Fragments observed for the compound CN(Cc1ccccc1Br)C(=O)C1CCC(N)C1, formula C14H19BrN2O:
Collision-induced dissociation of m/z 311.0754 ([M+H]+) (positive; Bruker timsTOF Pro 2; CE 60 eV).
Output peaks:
| m/z | rel. int. |
|---|---|
| 67.055 | 150 |
| 69.070 | 52 |
| 84.081 | 108 |
| 89.039 | 306 |
| 90.047 | 627 |
| 112.076 | 75 |
| 168.965 | 999 |
